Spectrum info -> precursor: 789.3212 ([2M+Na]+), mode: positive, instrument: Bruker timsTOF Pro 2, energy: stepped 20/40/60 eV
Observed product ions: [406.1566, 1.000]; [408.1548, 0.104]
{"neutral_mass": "383.1667", "formula": "C21H25N3O2S"}
